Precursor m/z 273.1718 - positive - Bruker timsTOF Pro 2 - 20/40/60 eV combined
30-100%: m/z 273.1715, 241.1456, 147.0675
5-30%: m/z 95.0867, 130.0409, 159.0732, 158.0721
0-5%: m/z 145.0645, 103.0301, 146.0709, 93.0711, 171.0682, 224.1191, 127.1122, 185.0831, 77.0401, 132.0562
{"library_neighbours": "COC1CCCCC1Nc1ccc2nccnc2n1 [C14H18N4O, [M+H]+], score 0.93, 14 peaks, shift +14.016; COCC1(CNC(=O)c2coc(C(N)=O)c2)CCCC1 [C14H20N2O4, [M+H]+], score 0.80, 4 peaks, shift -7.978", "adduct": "[M+H]+", "candidate_formulas": "C7H22ClFN8 (+1.9 ppm), C15H20N4O (+3.0 ppm), C13H25N2O2P (-3.1 ppm); 11 CHNOPSFCl formulas within 10 ppm", "formula": "C15H20N4O", "fragments": "241.1456 C14H17N4+; 147.0675 C7H7N4+; 95.0867 C7H11+", "smiles": "COC1CCCCCC1Nc1ccc2nccnc2n1"}
